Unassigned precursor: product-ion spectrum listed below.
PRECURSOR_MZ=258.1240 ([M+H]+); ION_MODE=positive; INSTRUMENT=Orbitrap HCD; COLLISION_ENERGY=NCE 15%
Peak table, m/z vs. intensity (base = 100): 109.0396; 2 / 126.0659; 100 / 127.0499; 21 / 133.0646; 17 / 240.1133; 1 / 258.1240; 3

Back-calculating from [M+H]+, 258.1240 - 1.0073 yields a neutral mass of 257.1167 Da.
5 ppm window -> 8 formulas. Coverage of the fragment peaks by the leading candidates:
C14H15N3O2 +1.2 ppm, 100%
C8H21Cl2N5 -2.6 ppm, 13%
C11H16FN3O3 -3.3 ppm, 100%
Fragment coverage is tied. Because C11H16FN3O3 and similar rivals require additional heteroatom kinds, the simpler C14H15N3O2 is chosen (+1.2 ppm; RDBE 9).
Assigned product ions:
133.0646 C9H9O+, loss of C5H7N3O
126.0659 C5H8N3O+, loss of C9H8O
Cleavage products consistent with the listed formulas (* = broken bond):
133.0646 *C1c2ccccc2CC1O
126.0659 *NC(=O)c1cn(C)cn1
Candidate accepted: C1(NC(=O)c2cn(C)cn2)c2ccccc2CC1O, C14H15N3O2.
Stereo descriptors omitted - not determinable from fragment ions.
